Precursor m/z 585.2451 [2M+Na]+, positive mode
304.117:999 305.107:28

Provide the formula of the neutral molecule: C15H15N5O
Precursor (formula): C30H30N10NaO2+
What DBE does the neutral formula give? 11
Instrument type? Bruker timsTOF Pro 2
Which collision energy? 40 eV
Collision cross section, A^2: 240.6
